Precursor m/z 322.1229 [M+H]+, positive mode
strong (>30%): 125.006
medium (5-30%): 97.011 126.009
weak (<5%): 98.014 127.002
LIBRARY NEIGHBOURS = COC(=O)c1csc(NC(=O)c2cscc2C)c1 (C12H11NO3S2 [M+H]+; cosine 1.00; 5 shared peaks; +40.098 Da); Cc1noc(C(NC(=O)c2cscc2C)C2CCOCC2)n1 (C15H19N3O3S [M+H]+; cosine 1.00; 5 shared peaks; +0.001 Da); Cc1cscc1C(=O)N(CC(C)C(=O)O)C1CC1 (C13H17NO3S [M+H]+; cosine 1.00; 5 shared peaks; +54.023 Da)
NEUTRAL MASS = 321.1147
FORMULA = C15H19N3O3S
PRECURSOR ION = C15H20N3O3S+
FRAGMENTS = 125.006 C6H5OS+; 97.011 C5H5S+
SMILES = Cc1ccc(C(=O)N2CCOCC2c2nnc(C(C)C)o2)s1
INSTRUMENT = Bruker timsTOF Pro 2
COLLISION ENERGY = 60 eV
CCS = 174.3
